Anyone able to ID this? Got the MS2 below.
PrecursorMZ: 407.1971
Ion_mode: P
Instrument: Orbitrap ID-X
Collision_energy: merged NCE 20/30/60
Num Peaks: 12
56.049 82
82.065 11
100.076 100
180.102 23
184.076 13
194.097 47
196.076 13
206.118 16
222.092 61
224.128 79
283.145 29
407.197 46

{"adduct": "[M+H]+", "formula": "C24H26N2O4", "smiles": "COc1ccccc1OCCNCC(O)COc1cccc2[nH]c3ccccc3c12", "name": "carvedilol"}
